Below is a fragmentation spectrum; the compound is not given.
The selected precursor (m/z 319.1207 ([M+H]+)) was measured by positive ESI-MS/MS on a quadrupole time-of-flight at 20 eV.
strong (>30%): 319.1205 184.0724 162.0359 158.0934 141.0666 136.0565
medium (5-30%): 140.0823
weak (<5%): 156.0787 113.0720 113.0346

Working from [M+H]+: M = 319.1207 - 1.0073 = 318.1134 Da.
Elemental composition C15H15FN4O3 (+1.9 ppm, RDBE 10), picked from 60 formulas within 10 ppm.
With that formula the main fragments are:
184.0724 C7H10N3O3+, loss of C8H6FN
162.0359 C9H5FNO+, loss of C6H11N3O2
158.0934 C6H12N3O2+, loss of C9H4FNO
140.0823 C6H10N3O+, loss of C9H6FNO2
136.0565 C8H7FN+, loss of C7H9N3O3
Solution: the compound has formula C15H15FN4O3 and SMILES O=C(NCCCN1C(=O)CNC1=O)c1cc2c(F)cccc2[nH]1.
